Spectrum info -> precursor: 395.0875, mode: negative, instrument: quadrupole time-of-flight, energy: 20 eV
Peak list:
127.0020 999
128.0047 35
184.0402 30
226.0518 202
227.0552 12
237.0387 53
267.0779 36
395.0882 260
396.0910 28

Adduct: [M-H]-
Formula: C21H17FN2O3S
Precursor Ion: C21H16FN2O3S-
Smiles: C(=O)(Nc1c(C)noc1C)c1oc2ccccc2c1CSc1ccccc1F
Name: N-(3,5-dimethyl-1,2-oxazol-4-yl)-3-{[(2-fluorophenyl)sulfanyl]methyl}-1-benzofuran-2-carboxamide
